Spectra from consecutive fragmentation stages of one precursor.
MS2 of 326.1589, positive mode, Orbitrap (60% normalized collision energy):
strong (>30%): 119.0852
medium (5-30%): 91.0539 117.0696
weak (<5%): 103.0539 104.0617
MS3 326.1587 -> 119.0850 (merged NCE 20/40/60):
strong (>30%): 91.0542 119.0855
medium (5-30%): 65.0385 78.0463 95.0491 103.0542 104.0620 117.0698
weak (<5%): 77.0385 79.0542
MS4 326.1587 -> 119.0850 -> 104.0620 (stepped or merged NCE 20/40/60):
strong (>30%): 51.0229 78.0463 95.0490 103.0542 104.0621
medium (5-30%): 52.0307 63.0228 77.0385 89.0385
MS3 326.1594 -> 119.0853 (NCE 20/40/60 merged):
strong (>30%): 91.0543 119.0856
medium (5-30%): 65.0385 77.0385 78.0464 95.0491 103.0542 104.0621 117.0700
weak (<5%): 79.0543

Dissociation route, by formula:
C15H19F3N5+ -(C6H8F3N5)-> C9H11+ -(CH3)-> C8H8+
adduct	[M+H]+
formula	C15H18F3N5
smiles	c1(C)cccc(C)c1Cn1nnc(C2(C(F)(F)F)CCCN2)n1
